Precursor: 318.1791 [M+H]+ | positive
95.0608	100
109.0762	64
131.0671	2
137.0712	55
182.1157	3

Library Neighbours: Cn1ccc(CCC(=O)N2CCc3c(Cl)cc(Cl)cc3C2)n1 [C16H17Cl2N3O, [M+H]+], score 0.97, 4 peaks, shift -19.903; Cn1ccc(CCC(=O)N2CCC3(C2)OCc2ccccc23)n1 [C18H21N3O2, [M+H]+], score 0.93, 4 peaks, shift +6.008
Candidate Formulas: C15H22F3N3O (+1.0 ppm), C17H26ClF2N (-1.1 ppm), C12H23F4N3O2 (-2.6 ppm); 22 CHNOPSFCl formulas within 10 ppm
Formula: C15H22F3N3O
Smiles: CN(C(=O)CCc1ccn(C)n1)C1CCC(C(F)(F)F)CC1
Instrument: Bruker timsTOF Pro 2
Collision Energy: 40 eV
Ccs: 175.5
